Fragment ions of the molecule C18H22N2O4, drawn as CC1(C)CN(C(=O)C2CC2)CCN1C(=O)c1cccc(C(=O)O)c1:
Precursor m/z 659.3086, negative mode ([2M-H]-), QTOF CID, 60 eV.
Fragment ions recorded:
83.050 | 27 "C5H7O-" / 110.061 | 693 "C6H8NO-" / 120.046 | 45 "C7H6NO-" / 138.092 | 784 "C8H12NO-" / 146.061 | 77 "C9H8NO-" / 174.091 | 52 "C11H12NO-" / 217.133 | 22 "C13H17N2O-" / 285.160 | 253 "C17H21N2O2-" / 329.150 | 999 "C18H21N2O4-"
